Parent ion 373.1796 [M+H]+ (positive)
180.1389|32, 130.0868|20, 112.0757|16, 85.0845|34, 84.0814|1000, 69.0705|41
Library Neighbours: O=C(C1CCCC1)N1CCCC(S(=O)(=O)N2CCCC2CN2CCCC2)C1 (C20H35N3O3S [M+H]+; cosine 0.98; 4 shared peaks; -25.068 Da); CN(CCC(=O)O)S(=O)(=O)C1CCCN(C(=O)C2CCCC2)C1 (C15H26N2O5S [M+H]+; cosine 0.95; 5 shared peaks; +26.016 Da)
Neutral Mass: 372.1719
Candidate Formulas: C17H28N2O5S (+1.2 ppm), C18H30ClN2O2P (-2.7 ppm), C15H25ClF4N4 (+5.2 ppm), C26H22F2 (+9.0 ppm); 80 CHNOPSFCl formulas within 10 ppm
Formula: C17H28N2O5S
Fragments: 180.1389 C11H18NO+, 84.0814 C5H10N+, 69.0705 C5H9+
Name: 1-[(1-cyclopentanecarbonylpiperidin-3-yl)sulfonyl]piperidine-3-carboxylic acid
Smiles: C(=O)(O)C1CCCN(S(=O)(=O)C2CCCN(C(=O)C3CCCC3)C2)C1
Instrument: Bruker timsTOF Pro 2
Collision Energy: 60 eV
Ccs: 182.3
